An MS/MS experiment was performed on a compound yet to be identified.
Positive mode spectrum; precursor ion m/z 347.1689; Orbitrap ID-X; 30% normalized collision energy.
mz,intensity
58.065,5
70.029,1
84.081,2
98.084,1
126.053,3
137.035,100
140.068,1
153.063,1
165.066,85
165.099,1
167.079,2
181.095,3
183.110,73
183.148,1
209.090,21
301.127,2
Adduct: [M+H]+. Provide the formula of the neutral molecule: C15H21F3N4O2. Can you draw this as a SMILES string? CCOc1ncccc1NC(=O)N1CCN(CC(F)(F)F)C(C)C1.
